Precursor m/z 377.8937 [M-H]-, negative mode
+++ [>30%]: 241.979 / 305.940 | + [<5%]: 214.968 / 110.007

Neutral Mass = 378.9022
Formula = C8H8Cl3N3O4S2
Class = Benzothiadiazines
Smiles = NS(=O)(=O)c1cc2c(cc1Cl)NC(C(Cl)Cl)NS2(=O)=O
Instrument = Orbitrap ID-X
Collision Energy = 20% (normalized)
